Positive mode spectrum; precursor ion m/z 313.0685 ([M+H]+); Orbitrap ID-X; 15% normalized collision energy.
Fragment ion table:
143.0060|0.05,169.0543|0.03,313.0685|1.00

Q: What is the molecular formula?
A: C13H14ClFN4S
Q: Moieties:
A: tertiary amine; benzene ring; piperazine; aryl fluoride; aryl chloride
Q: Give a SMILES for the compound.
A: Fc1cccc(Cl)c1CN1CCN(c2cnsn2)CC1
